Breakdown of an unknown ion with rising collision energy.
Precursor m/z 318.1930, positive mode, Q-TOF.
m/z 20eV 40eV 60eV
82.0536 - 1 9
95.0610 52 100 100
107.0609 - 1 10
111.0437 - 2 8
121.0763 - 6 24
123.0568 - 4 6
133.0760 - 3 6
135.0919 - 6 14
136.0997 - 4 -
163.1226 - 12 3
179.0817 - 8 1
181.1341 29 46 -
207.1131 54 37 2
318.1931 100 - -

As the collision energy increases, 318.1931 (C16H24N5O2+) gives way to 95.0610 (C5H7N2+) as the dominant ion.
adduct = [M+H]+
formula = C16H23N5O2
smiles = CCn1ccnc1C1OCCCC1C(=O)NCc1cncn1C
